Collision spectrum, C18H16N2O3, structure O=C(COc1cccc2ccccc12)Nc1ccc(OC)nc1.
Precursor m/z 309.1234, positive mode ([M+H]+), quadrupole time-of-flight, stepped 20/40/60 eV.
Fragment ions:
109.0404	37	C5H5N2O+
124.0640	35	C6H8N2O+
150.0433	25	C7H6N2O2+
151.0509	58	C7H7N2O2+
165.0667	82	C8H9N2O2+
166.0738	59	C8H10N2O2+
309.1240	100	C18H17N2O3+
Collision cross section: 175.3
